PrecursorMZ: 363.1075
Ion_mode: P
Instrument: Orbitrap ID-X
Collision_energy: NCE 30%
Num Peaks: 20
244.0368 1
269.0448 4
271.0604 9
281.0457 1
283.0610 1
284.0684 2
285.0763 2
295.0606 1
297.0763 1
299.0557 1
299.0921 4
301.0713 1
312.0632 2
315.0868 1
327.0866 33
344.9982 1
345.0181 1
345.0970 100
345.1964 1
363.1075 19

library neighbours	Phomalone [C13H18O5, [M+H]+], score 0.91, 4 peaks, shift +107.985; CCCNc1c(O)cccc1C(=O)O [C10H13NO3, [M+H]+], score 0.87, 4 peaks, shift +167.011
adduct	[M+H]+
candidate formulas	C18H18O8 (+0.2 ppm), C14H22F4O2S2 (+1.3 ppm), C12H25ClFN2O3PS (+1.7 ppm), C15H24ClN2O2PS (+4.9 ppm); 64 CHNOPSFCl formulas within 5 ppm
formula	C18H18O8
precursor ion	C18H19O8+
fragments	345.0970 C18H17O7+, 327.0866 C18H15O6+, 271.0604 C15H11O5+
class	1-benzopyrans
np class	Polyketides; Xanthones; Methyl xanthones
smiles	COc1cc(O)c(C(CO)C(O)CO)c2oc3cccc(O)c3c(=O)c12
name	Secosterigmatocystin
reported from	Bipolaris sorokiniana, Aspergillus nidulans
